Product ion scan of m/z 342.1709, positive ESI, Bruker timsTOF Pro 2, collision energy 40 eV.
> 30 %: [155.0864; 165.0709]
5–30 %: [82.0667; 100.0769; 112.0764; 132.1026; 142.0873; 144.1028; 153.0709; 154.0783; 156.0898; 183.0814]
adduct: [M+H]+
formula: C20H23NO4
smiles: COC1CC(CO)N(C(=O)COc2ccccc2-c2ccccc2)C1
name: 2-{[1,1'-biphenyl]-2-yloxy}-1-[(2S,4R)-2-(hydroxymethyl)-4-methoxypyrrolidin-1-yl]ethan-1-one
